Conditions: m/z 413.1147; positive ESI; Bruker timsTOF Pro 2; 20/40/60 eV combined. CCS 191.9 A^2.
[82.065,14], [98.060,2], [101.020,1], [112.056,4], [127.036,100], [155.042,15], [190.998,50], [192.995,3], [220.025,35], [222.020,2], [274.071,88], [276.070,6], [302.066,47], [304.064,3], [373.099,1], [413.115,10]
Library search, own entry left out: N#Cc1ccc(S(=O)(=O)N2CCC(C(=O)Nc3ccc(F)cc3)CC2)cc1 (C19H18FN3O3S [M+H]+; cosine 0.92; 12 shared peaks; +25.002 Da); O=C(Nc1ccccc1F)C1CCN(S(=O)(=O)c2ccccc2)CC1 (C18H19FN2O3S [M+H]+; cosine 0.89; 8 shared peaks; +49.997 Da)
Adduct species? [M+H]+
Monoisotopic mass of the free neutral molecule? 412.1068
Chemical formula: C19H19F3N2O3S
Assign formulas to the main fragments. 302.066 C13H14F2NO3S+; 112.056 C6H7FN+; 82.065 C5H8N+
Top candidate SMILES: O=C(Nc1ccc(F)cc1)C1CCN(S(=O)(=O)c2ccc(C(F)F)cc2)CC1
